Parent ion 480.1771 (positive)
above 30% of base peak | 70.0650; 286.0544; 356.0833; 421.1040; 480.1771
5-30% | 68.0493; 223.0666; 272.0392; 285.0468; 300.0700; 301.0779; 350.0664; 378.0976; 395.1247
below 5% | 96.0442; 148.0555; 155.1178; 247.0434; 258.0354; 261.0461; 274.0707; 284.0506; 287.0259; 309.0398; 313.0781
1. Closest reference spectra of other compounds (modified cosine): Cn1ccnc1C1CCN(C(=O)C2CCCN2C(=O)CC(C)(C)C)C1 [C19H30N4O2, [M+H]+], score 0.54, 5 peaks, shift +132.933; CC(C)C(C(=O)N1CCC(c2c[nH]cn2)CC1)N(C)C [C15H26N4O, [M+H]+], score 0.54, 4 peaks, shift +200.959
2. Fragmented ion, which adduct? [M+H]+
3. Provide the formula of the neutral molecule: C23H25ClF3N5O
4. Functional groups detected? aniline nitrogen, urea, benzene ring, pyrrolidine, aryl fluoride, aryl chloride
5. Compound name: NVS-PAK1-1
6. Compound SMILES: CC(C)NC(=O)N1CCC(N=C2Nc3cc(F)ccc3N(CC(F)F)c3ccc(Cl)cc32)C1
7. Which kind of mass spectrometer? Orbitrap ID-X
8. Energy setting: merged NCE 20/30/60
